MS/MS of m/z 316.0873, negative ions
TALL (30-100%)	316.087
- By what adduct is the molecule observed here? [M-H]-
- Formula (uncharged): C14H15N5O2S
- Instrument: Orbitrap ID-X
- CE: 20% (normalized)
